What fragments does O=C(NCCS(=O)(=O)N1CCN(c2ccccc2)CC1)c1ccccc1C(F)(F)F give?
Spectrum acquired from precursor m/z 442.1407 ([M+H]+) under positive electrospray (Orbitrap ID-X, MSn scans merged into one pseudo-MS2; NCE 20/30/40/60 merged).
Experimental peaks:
intense (> 30 %)	120.081 145.026 173.021 163.123 130.029 216.063 77.038
moderate (5–30 %)	280.025 51.023 130.040 75.023 150.035
